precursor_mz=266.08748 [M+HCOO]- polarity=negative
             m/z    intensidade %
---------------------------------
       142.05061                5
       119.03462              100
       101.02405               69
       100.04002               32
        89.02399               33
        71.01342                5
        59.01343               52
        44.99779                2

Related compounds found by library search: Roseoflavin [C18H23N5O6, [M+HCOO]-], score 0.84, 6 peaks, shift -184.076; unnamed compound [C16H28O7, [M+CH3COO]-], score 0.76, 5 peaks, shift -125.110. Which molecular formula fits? C8H15NO6. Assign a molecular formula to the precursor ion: C9H16NO8-. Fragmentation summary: 142.05061 C6H8NO3-, 119.03462 C4H7O4-, 101.02405 C4H5O3-, 100.04002 C4H6NO2-, 89.02399 C3H5O3-, 71.01342 C3H3O2-, 59.01343 C2H3O2-. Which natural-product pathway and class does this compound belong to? Carbohydrates / Aminosugars and aminoglycosides. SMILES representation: CC(=O)NC1C(O)OC(CO)C(O)C1O. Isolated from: Homo sapiens, Escherichia coli, Caenorhabditis elegans. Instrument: Orbitrap ID-X. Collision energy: NCE 20%.
